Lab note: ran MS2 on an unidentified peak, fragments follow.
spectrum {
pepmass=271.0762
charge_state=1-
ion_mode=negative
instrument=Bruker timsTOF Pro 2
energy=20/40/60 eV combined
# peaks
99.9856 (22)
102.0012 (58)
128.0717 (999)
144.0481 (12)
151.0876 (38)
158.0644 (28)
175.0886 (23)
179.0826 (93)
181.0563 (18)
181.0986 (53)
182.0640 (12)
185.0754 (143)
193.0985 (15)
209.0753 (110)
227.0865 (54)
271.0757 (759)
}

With [M-H]- as the ion type, we get M = 271.0762 + 1.0073 = 272.0835.
Formula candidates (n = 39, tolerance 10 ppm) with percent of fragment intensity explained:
C11H16N2O4S +1.5 ppm, 100%
C8H17FN2O5S -2.7 ppm, 98%
C7H15F2N4O3P -5.5 ppm, 100%
Candidate C11H16N2O4S preferred (+1.5 ppm, RDBE 5); candidates such as C7H15F2N4O3P achieve the same coverage only with more heteroatom kinds.
With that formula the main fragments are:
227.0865 C10H15N2O2S-, loss of carbon dioxide (CO2)
209.0753 C10H13N2OS-, loss of CH2O3
185.0754 C8H13N2OS-, loss of C3H2O3
181.0986 C9H13N2O2-, loss of C2H2O2S
179.0826 C9H11N2O2-, loss of C2H4O2S
128.0717 C6H10NO2-, loss of C5H5NO2S
102.0012 C3H4NOS-, loss of C8H11NO3
Cleaved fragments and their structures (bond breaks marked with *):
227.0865 *C1(C)CCCN1C(=O)CN1CSCC1=O
128.0717 *N1CCCC1(C)C(=O)O
102.0012 *N1CSCC1=O
Hence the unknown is CC1(C(=O)O)CCCN1C(=O)CN1CSCC1=O, corresponding to C11H16N2O4S.
